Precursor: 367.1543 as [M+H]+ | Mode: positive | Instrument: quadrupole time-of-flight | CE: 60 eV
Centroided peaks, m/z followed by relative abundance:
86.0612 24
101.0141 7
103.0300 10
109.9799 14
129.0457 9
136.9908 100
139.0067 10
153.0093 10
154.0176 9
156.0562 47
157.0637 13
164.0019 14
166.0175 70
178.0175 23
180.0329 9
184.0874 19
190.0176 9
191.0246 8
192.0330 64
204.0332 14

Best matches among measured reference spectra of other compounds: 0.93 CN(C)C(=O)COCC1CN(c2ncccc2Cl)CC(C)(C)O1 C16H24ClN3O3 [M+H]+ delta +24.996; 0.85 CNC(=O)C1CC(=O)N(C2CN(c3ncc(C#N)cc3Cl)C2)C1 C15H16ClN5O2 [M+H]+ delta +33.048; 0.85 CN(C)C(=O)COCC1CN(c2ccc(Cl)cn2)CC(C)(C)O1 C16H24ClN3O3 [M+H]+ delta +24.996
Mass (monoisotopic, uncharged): 366.1459
Formula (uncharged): C17H23ClN4O3
Major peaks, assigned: 192.0330 C9H7ClN3+, 184.0874 C11H10N3+, 178.0175 C8H5ClN3+, 166.0175 C7H5ClN3+, 156.0562 C9H6N3+, 136.9908 C6H2ClN2+, 109.9799 C5HClN+, 86.0612 C4H8NO+
Which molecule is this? 2-{[4-(3-chloro-5-cyanopyridin-2-yl)-6,6-dimethylmorpholin-2-yl]methoxy}-N,N-dimethylacetamide
Structure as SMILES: CN(C)C(=O)COCC1CN(c2ncc(C#N)cc2Cl)CC(C)(C)O1
